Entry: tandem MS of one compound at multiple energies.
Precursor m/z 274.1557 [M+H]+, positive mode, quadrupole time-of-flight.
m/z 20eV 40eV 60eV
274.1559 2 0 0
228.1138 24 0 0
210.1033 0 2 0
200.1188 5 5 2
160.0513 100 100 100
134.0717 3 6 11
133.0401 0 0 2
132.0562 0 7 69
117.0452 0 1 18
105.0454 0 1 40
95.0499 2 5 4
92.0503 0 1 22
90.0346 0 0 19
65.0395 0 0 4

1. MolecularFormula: C15H19N3O2
2. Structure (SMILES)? CCOC1(C(=O)Nc2nc3ccccc3[nH]2)CCCC1
